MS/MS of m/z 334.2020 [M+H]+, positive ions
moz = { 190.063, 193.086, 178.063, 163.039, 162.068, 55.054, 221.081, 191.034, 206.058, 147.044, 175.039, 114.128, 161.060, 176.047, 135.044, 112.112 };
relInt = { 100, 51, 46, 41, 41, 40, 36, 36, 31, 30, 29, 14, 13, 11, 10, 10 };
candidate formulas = C12H27N7O2S (+0.1 ppm), C16H28FNO5 (-1.3 ppm), C19H27NO4 (+2.1 ppm), C9H25F2N7O4 (+3.3 ppm); 9 CHNOPSFCl formulas within 5 ppm
formula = C19H27NO4
precursor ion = C19H28NO4+
fragments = 221.081 C12H13O4+; 206.058 C11H10O4+; 193.086 C11H13O3+; 190.063 C11H10O3+; 178.063 C10H10O3+; 163.039 C9H7O3+; 162.068 C10H10O2+; 55.054 C4H7+
class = Cinnamic acids and derivatives
smiles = O(C)c1cc(C=CC(=O)N2CCCCCCC2)cc(OC)c1OC
name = Cinoctramide
instrument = Orbitrap ID-X
collision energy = NCE 60%
